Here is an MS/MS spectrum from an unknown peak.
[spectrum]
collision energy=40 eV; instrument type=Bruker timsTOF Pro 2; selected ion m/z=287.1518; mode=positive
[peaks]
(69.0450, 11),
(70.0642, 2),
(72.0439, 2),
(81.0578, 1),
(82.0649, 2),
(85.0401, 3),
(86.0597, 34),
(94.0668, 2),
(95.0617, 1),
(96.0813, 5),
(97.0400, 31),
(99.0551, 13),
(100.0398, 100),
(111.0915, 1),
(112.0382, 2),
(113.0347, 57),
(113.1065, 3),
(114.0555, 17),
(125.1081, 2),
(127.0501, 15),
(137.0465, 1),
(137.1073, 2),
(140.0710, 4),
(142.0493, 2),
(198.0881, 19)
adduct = [M+H]+
precursor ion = C12H20FN4O3+
formula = C12H19FN4O3
rdbe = 5
name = 1-(6-fluoro-6-methyl-1,4-diazepan-1-yl)-2-[(3-methyl-1,2,4-oxadiazol-5-yl)methoxy]ethan-1-one
smiles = Cc1noc(COCC(=O)N2CCNCC(C)(F)C2)n1
